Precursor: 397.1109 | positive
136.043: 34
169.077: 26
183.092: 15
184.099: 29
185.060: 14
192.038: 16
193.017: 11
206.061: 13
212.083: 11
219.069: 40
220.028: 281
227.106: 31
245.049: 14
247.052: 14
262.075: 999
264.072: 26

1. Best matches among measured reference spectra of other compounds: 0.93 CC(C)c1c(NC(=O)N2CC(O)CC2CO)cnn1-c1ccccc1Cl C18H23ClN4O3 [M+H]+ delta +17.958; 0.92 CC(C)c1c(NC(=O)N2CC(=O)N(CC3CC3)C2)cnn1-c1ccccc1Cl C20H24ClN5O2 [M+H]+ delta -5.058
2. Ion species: [M+H]+
3. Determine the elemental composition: C17H21ClN4O3S
4. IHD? 9
5. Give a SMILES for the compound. CC(C)c1c(NC(=O)N2CCS(=O)(=O)CC2)cnn1-c1ccccc1Cl
6. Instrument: Bruker timsTOF Pro 2
7. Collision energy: 40 eV
8. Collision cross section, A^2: 195.5
